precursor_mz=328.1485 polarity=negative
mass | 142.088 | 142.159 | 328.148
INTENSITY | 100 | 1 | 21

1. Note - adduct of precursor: [M-H]-
2. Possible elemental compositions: C15H21F2N3O3 (+2.1 ppm), C11H20FN9S (+3.4 ppm), C19H24NO2P (+4.0 ppm), C16H28NO2PS (-6.3 ppm), C12H25F2N3O3S (-8.2 ppm); 39 CHNOPSFCl formulas within 10 ppm
3. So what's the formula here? C15H21F2N3O3
4. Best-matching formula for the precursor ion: C15H20F2N3O3-
5. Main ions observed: 142.088 C7H12NO2-
6. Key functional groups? carboxylic acid, amide, pyrazole
7. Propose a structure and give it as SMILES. Cc1nn(C(F)F)c(C)c1CC(=O)NC1(C(=O)O)CCCCC1
8. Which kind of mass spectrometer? Bruker timsTOF Pro 2
9. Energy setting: 20/40/60 eV combined
10. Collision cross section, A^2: 178.8
